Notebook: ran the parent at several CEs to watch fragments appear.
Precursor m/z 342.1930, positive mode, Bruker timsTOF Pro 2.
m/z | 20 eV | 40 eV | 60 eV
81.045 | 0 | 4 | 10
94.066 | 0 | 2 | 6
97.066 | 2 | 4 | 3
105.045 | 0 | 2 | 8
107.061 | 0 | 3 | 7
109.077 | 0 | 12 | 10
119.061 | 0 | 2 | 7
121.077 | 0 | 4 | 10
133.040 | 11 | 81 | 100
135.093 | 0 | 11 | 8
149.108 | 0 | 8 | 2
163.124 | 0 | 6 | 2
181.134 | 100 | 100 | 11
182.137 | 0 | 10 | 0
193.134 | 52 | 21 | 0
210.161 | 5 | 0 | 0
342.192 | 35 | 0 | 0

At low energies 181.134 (C10H17N2O+) dominates the spectrum; 133.040 (C7H5N2O+) does so at high energies.
{"adduct": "[M+H]+", "fragments": "193.134 C11H17N2O+; 181.134 C10H17N2O+; 135.093 C8H11N2+; 133.040 C7H5N2O+; 121.077 C7H9N2+; 109.077 C6H9N2+; 81.045 C4H5N2+", "formula": "C18H23N5O2", "smiles": "CCn1nccc1C1OCCCC1CNC(=O)c1cc(C#N)[nH]c1C"}
